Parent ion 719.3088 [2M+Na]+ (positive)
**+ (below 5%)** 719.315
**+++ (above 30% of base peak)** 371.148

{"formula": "C20H20N4O2", "rdbe": "13", "instrument": "Bruker timsTOF Pro 2", "collision_energy": "20 eV", "ccs": "279.1"}
